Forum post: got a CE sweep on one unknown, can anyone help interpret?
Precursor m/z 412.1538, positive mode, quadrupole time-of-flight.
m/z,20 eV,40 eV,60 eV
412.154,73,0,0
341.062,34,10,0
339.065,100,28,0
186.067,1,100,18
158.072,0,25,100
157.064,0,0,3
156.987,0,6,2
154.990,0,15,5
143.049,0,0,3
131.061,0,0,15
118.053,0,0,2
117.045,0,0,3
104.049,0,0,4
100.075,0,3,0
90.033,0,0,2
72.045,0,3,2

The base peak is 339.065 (C17H12ClN4O2+) when the collision energy is low and 158.072 (C9H8N3+) when it is high.
adduct	[M+H]+
fragments	339.065 C17H12ClN4O2+; 186.067 C10H8N3O+; 158.072 C9H8N3+
formula	C21H22ClN5O2
smiles	CCN(CC)C(=O)c1ccc(NC(=O)c2cncc(-c3cnn(C)c3)c2)cc1Cl
name	N-[3-chloro-4-(diethylcarbamoyl)phenyl]-5-(1-methyl-1H-pyrazol-4-yl)pyridine-3-carboxamide
